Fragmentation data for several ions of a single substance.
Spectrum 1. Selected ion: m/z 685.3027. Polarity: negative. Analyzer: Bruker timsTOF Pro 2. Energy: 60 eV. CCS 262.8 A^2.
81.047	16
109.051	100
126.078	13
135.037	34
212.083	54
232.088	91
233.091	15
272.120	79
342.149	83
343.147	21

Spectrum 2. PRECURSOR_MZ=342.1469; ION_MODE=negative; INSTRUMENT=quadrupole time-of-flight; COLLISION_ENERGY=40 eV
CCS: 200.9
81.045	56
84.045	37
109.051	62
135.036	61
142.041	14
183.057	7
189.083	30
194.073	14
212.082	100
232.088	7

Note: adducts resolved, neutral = 343.1550 from 685.3027 as [2M-H]-, 343.1542 from 342.1469 as [M-H]-.
formula	C16H18FN7O
fragments	from the [2M-H]- precursor, 272.120 C15H15FN3O-; 212.083 C12H10N3O-; 135.037 C7H4FN2-; 126.078 C4H8N5-; 109.051 C4H5N4-
smiles	CC(C)(NC(=O)C1CCN(c2ccc(C#N)cc2F)C1)c1nnn[nH]1
name	1-(4-cyano-2-fluorophenyl)-N-[2-(1H-1,2,3,4-tetrazol-5-yl)propan-2-yl]pyrrolidine-3-carboxamide
